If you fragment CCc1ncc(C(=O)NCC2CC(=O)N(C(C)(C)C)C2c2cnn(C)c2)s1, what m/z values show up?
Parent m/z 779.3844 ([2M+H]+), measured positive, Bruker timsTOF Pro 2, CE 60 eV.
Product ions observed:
s 30-100%: 178.0984 [C9H12N3O+]
m 5-30%: 166.0985 [C8H12N3O+], 234.1611 [C13H20N3O+], 222.1611 [C12H20N3O+], 161.0715 [C9H9N2O+], 140.0176 [C6H6NOS+]
Ion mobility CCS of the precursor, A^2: 285.6
